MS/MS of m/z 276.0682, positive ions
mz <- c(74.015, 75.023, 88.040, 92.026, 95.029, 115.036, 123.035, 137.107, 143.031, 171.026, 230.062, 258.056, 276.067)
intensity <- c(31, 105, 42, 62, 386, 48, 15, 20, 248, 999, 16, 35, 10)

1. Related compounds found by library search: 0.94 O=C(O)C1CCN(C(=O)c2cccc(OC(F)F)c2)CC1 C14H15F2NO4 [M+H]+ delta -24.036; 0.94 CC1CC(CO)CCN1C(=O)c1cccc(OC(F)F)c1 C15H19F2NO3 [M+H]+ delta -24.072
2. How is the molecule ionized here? [M+H]+
3. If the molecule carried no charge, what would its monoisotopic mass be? 275.0605
4. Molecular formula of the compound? C11H11F2NO5
5. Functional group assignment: carboxylic acid, amide, alcohol, benzene ring
6. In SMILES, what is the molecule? O=C(NC(CO)C(=O)O)c1cccc(OC(F)F)c1
7. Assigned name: (2S)-2-{[3-(difluoromethoxy)phenyl]formamido}-3-hydroxypropanoic acid
8. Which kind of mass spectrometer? Bruker timsTOF Pro 2
9. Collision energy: 20/40/60 eV combined
10. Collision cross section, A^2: 158.0
